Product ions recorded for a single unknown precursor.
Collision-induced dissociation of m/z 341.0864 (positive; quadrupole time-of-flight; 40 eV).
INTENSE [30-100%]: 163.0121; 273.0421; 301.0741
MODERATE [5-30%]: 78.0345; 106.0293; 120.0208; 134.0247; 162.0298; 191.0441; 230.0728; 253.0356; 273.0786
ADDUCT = [M+H]+
FORMULA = C14H11F3N4O3
GROUPS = amide; benzene ring; pyrazole; trifluoromethyl
SMILES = c1cc(NC(=O)c2cn(CC)nc2C(F)(F)F)cc2[nH]c(=O)oc12
